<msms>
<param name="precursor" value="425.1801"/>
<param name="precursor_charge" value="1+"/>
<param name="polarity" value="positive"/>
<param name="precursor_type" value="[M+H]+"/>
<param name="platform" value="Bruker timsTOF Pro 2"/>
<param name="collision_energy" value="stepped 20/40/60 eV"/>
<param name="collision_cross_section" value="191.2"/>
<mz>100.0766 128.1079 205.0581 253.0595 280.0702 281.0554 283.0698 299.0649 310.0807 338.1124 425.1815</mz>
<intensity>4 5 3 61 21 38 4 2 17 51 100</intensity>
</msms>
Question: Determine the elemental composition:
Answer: C20H23F3N4O3
Question: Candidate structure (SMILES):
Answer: Cc1cc(=O)c(C(=O)NCCCN2CCOCC2)nn1-c1ccccc1C(F)(F)F
